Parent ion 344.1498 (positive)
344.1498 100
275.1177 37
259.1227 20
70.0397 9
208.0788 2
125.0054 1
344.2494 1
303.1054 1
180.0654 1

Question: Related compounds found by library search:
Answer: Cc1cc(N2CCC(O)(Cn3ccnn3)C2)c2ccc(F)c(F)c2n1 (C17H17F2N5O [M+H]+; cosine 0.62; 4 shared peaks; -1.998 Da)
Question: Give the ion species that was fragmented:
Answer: [M+H]+
Question: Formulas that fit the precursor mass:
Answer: C10H23F2N7S2 (+0.2 ppm), C13H27Cl2N3O3 (-1.2 ppm), C10H23FN5O5P (+1.3 ppm), C20H17N5O (-2.3 ppm); 23 CHNOPSFCl formulas within 5 ppm
Question: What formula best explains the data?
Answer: C20H17N5O
Question: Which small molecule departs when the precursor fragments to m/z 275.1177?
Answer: C2H3N3
Question: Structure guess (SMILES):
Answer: c12ccccc1c(C(=O)Nn1cnnc1)cc(-c1ccc(CC)cc1)n2
Question: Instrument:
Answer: Orbitrap ID-X
Question: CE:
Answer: 20% (normalized)
